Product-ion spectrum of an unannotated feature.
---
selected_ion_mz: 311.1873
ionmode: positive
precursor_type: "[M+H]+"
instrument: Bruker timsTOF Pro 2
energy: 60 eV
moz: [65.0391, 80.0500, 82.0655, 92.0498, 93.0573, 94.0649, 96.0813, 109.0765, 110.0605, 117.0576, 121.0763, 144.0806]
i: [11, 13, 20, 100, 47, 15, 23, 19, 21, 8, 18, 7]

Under [M+H]+, neutral M equals 311.1873 - 1.0073 = 310.1800 Da.
24 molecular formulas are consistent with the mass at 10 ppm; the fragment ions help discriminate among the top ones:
C15H23FN4O2 -1.5 ppm, 100%
C18H22N4O +2.1 ppm, 100%
C16H27N2O2P -3.2 ppm, 100%
C15H26N4OS -8.7 ppm, 100%
Parsimony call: C18H22N4O (+2.1 ppm, RDBE 10) beats C15H23FN4O2, which covers the fragments equally but needs more heteroatom kinds.
Consistent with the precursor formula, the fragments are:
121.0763 C7H9N2+, loss of C11H14N2O
110.0605 C6H8NO+, loss of C12H15N3
109.0765 C6H9N2+, loss of C12H14N2O
96.0813 C6H10N+, loss of C12H13N3O
93.0573 C6H7N+, loss of C12H16N3O
92.0498 C6H6N+, loss of C12H17N3O
82.0655 C5H8N+, loss of C13H15N3O
So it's Cc1cccc(NC(=O)C2CCN(Cc3ccccn3)CC2)n1, which fits C18H22N4O.
